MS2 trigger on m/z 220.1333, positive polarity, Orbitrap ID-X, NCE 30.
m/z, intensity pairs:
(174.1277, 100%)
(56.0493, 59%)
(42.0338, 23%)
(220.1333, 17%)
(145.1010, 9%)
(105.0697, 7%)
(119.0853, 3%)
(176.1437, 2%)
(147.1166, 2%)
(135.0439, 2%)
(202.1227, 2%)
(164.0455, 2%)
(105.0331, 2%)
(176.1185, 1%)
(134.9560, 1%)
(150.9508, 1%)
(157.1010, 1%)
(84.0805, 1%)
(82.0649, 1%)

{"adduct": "[M+H]+", "formula": "C13H17NO2", "groups": "carboxylic acid; secondary amine; benzene ring; piperidine", "smiles": "Cc1cccc(C2(C(=O)O)CCNCC2)c1"}
